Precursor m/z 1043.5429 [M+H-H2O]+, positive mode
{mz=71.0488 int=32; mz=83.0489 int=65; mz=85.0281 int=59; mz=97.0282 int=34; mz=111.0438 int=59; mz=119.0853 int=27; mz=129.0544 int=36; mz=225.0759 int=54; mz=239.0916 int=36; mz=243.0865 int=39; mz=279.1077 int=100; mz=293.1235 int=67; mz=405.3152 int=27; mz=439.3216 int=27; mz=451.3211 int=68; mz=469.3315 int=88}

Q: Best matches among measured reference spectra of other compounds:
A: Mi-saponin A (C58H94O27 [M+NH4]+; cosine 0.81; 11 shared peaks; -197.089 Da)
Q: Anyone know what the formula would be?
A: C52H84O22
Q: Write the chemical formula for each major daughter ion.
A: 469.3315 C30H45O4+, 451.3211 C30H43O3+, 293.1235 C12H21O8+, 279.1077 C11H19O8+, 83.0489 C5H7O+
Q: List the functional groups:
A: ester; alcohol; glycoside
Q: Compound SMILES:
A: OC1C(O)CC2(C)C(C(O)CC3(C)C2CC=C2C4CC(C)(C)CCC4(C(=O)OC4OCC(O)C(O)C4OC4OC(C)C(OC5OCC(O)C(OC6OC(C)C(O)C(O)C6O)C5O)C(O)C4O)CCC23C)C1(C)CO
Q: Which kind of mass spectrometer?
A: Orbitrap ID-X
Q: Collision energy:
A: merged NCE 15/20/60
